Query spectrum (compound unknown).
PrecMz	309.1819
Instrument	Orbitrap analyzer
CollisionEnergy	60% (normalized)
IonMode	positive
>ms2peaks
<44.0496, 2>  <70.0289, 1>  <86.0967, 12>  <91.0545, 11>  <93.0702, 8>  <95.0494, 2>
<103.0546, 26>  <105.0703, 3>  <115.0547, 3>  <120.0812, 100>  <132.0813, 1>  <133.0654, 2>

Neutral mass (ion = [M+H]+): 309.1819 - 1.0073 = 308.1746 Da.
Formula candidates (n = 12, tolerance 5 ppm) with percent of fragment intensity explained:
C17H20N6 -1.0 ppm, 97%
C9H24N8O2S +1.1 ppm, 14%
C19H23F3 -1.8 ppm, 30%
C16H24N2O4 +3.3 ppm, 100%
C14H21FN6O -4.8 ppm, 100%
Rather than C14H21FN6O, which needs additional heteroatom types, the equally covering C16H24N2O4 is selected (+3.3 ppm, RDBE 6).
Interpreting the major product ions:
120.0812 C8H10N+, loss of C8H15NO4
103.0546 C8H7+, loss of C8H18N2O4
93.0702 C7H9+, loss of C9H16N2O4
91.0545 C7H7+, loss of C9H18N2O4; benzyl/tropylium
86.0967 C5H12N+, loss of C11H13NO4; leucine/isoleucine immonium
Pieces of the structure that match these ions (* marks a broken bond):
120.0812 *C(N)Cc1ccccc1
103.0546 *C(*)Cc1ccccc1
93.0702 *Cc1ccccc1
91.0545 *Cc1ccccc1
It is Bestatin, C16H24N2O4; SMILES string CC(C)CC(NC(=O)C(O)C(N)Cc1ccccc1)C(=O)O.
In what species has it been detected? Streptomyces olivoreticuli, Streptomyces abikoensis
